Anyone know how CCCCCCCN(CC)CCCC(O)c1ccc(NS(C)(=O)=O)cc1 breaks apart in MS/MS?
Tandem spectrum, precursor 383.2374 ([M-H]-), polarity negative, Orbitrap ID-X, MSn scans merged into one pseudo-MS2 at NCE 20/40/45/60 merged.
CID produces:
63.9622:77 [O2S-]; 76.9699:14 [CHO2S-]; 77.9778:3 [CH2O2S-]; 78.9856:87 [CH3O2S-]; 116.0502:3 [C8H6N-]; 117.0581:6 [C8H7N-]; 118.0658:5 [C8H8N-]; 129.0581:9 [C9H7N-]; 130.0658:15 [C9H8N-]; 131.0736:5 [C9H9N-]; 194.0274:13 [C9H8NO2S-]; 196.0431:10 [C9H10NO2S-]; 198.0222:3 [C8H8NO3S-]; 208.0430:30 [C10H10NO2S-]; 209.0508:66 [C10H11NO2S-]; 286.2404:16; 287.2482:25 [C19H31N2-]; 365.2253:22 [C20H33N2O2S-]; 383.2359:100 [C20H35N2O3S-]
